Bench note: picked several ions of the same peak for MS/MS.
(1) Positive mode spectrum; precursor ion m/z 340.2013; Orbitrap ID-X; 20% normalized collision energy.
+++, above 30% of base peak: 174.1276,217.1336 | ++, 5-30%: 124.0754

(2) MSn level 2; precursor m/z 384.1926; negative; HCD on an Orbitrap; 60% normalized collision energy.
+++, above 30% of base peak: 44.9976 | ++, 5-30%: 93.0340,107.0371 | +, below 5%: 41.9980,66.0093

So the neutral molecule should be 339.1940 from 340.2013 as [M+H]+, 339.1944 from 384.1926 as [M+HCOO]-.
Empirical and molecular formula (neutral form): C20H25N3O2. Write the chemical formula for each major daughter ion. from the [M+HCOO]- precursor, 107.0371 C6H5NO-; 93.0340 C6H5O-; 41.9980 CNO-. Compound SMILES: COc1ccccc1NC(=O)NCCc1ccc2c(c1)CCCN2C.
